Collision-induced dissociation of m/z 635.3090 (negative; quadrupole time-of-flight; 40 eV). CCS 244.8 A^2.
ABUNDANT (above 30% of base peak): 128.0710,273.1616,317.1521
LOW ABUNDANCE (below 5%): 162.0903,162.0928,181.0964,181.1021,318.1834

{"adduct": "[2M-H]-", "formula": "C17H22N2O4", "smiles": "Cc1ccc(C(=O)N(C)CC(=O)N2CCCC(C(=O)O)C2)cc1", "name": "1-{2-[N-methyl-1-(4-methylphenyl)formamido]acetyl}piperidine-3-carboxylic acid"}
